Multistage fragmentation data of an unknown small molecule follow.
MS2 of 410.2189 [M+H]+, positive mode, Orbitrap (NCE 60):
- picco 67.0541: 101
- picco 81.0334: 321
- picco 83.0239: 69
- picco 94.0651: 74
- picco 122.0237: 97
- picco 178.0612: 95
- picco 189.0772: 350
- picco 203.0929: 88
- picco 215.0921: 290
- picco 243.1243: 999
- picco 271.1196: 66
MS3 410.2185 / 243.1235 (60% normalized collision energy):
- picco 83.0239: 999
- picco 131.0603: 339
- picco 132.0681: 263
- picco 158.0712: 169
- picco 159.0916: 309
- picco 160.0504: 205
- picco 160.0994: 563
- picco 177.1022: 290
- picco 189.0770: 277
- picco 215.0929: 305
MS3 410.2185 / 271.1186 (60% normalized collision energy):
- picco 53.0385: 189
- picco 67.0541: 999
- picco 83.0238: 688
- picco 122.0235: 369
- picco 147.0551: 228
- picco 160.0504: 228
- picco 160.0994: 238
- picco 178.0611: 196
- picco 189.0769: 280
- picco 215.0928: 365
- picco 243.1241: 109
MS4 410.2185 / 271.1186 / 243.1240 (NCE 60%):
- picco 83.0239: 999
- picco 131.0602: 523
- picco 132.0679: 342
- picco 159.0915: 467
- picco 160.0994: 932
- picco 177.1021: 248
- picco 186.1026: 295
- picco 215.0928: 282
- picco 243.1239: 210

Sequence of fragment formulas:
C22H28N5O3+, minus C9H13NO2 gives C13H15N4O+
C22H28N5O3+, minus C8H13NO gives C14H15N4O2+, minus CO gives C13H15N4O+
1. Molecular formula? C22H27N5O3
2. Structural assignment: Cc1noc(-c2ccc(N3CCCC(C(=O)NC(C)CCc4ccco4)C3)nc2)n1
